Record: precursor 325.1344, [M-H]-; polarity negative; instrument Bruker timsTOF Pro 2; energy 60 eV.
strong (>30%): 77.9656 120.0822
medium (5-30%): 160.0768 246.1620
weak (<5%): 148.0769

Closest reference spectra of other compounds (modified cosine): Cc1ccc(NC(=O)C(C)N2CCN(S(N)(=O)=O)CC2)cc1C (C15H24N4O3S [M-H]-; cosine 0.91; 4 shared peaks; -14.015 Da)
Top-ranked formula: C14H22N4O3S
Write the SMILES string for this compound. Cc1cc(C)cc(NC(=O)CN2CCN(S(N)(=O)=O)CC2)c1
